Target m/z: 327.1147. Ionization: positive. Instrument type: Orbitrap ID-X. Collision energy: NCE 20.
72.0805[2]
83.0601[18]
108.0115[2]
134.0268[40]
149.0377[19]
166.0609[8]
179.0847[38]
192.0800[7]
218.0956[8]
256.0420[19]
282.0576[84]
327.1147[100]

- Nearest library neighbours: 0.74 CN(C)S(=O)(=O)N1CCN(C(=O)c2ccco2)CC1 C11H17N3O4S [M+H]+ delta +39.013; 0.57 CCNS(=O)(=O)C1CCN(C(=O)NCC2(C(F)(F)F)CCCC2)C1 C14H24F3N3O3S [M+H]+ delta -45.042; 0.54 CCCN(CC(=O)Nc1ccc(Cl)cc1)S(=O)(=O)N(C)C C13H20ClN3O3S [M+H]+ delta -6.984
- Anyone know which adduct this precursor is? [M+H]+
- Which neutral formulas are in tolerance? C20H19ClO2 (+0.2 ppm), C12H21Cl2FN4O (-0.7 ppm), C9H17F2N6O3P (+2.0 ppm), C10H22N4O4S2 (-2.5 ppm), C17H20ClFO3 (-3.3 ppm); 35 CHNOPSFCl formulas within 5 ppm
- Best-fit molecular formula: C10H22N4O4S2
- Looking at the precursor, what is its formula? C10H23N4O4S2+
- Major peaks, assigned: 282.0576 C8H16N3O4S2+, 256.0420 C6H14N3O4S2+, 218.0956 C8H16N3O2S+, 192.0800 C6H14N3O2S+, 179.0847 C6H15N2O2S+, 149.0377 C4H9N2O2S+, 134.0268 C4H8NO2S+, 83.0601 C4H7N2+
- SMILES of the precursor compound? CN(C)S(=O)(=O)N1CCN(S(=O)(=O)N2CCCC2)CC1
